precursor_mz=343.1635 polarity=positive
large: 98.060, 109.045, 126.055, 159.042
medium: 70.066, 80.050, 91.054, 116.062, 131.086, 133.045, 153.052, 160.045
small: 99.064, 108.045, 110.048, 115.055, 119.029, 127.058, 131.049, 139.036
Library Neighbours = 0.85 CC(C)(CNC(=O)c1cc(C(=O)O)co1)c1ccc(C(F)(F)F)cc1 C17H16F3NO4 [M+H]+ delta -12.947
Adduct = [M+H]+
Candidate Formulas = C17H21F3N2O2 (+2.1 ppm), C15H26F3O3P (-2.8 ppm), C10H24FN6O4P (-5.4 ppm), C19H28ClFS (-6.4 ppm), C12H19F5N6 (-8.5 ppm); 57 CHNOPSFCl formulas within 10 ppm
Formula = C17H21F3N2O2
Fragments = 126.055 C6H8NO2+, 109.045 C7H6F+, 98.060 C5H8NO+
Groups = amide; lactam; benzene ring; trifluoromethyl
Smiles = CC(C)(CNC(=O)C1CCNC(=O)C1)c1ccc(C(F)(F)F)cc1
Instrument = Bruker timsTOF Pro 2
Collision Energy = 60 eV
Ccs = 171.1
